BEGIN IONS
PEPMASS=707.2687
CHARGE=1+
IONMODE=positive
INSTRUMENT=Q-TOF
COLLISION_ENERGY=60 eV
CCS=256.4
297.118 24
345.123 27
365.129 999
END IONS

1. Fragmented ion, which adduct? [2M+Na]+
2. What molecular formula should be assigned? C16H20F2N2O4
3. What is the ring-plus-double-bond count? 7
